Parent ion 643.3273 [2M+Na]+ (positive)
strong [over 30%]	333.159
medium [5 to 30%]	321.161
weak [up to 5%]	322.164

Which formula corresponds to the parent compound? C16H23FN2O3
Instrument: Bruker timsTOF Pro 2
Which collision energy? 20 eV
Collision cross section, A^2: 243.3
